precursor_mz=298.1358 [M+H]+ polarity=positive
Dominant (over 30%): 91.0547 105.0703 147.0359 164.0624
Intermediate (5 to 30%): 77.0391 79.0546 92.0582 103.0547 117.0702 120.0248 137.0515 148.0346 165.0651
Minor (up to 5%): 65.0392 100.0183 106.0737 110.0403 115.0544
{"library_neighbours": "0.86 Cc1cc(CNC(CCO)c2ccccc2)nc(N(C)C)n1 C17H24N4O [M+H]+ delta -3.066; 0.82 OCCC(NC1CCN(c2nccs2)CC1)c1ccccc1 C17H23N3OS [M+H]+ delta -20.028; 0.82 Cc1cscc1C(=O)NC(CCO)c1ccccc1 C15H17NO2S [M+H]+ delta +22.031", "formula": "C17H16FN3O", "diagnostic_ions": "91.0547 = benzyl/tropylium; 77.0391 = phenyl", "groups": "alcohol, benzene ring, pyrimidine, aryl fluoride", "smiles": "OCCC(Nc1ncnc2ccc(F)cc12)c1ccccc1", "instrument": "Bruker timsTOF Pro 2", "collision_energy": "60 eV", "ccs": "169.5"}
